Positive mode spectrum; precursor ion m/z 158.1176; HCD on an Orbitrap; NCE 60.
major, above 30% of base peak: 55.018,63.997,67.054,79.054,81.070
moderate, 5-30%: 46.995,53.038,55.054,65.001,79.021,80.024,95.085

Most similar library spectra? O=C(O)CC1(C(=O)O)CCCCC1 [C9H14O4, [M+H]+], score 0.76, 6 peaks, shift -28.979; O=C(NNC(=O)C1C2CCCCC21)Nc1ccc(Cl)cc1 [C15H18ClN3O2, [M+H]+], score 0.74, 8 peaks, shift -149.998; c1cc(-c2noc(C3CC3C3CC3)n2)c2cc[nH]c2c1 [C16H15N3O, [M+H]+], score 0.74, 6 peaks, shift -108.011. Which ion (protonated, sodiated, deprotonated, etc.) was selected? [M+H]+. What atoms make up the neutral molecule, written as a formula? C8H15NO2. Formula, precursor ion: C8H16NO2+. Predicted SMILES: NCC1(CC(=O)O)CCCC1. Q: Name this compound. Gababutin.
